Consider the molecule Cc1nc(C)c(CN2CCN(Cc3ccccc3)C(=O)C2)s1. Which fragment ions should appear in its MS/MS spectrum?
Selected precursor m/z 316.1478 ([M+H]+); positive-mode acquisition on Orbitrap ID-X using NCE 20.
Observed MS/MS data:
> 30 %: 316.1474 [C17H22N3OS+] 175.1228 [C11H15N2+] 126.0370 [C6H8NS+]
5–30 %: 203.1177 [C12H15N2O+]
≤ 5 %: 191.1177 [C11H15N2O+] 114.0370 [C5H8NS+]
